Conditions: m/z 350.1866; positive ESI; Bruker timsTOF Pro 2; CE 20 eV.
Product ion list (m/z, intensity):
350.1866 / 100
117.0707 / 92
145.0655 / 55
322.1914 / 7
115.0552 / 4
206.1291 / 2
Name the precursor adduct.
[M+H]+
Give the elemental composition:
C21H23N3O2
Which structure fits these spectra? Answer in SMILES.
O=C(NC1CCN(C(=O)C2(c3ccccc3)CC2)CC1)c1cccnc1
